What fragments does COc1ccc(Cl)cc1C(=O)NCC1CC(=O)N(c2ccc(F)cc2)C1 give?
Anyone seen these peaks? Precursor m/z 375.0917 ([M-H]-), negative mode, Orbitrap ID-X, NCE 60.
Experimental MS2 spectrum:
|| m/z || Rel. Int. ||
|| 41.9980 || 1000 ||
|| 82.0292 || 243 ||
|| 111.0001 || 711 ||
